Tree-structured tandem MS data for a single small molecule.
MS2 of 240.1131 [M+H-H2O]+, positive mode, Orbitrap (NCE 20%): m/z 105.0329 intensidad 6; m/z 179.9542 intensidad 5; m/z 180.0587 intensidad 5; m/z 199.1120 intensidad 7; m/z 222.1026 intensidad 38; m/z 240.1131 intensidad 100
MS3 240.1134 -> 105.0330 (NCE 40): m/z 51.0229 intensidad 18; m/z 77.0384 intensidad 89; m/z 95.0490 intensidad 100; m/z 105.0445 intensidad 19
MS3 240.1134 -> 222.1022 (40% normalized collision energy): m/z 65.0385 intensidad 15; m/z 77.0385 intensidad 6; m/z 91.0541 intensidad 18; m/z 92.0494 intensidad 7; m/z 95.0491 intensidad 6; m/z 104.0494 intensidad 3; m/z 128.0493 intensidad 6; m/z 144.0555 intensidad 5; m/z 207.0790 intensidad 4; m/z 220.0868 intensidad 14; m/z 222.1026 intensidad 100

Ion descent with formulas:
C14H14N3O+ -(C7H9N3)-> C7H5O+
C14H14N3O+ -(H2O)-> C14H12N3+
Composition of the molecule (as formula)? C14H15N3O2. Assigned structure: c1ccccc1C(=O)Nc1cc(C2CCCO2)n[nH]1. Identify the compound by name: N-[3-(oxolan-2-yl)-1H-pyrazol-5-yl]benzamide.
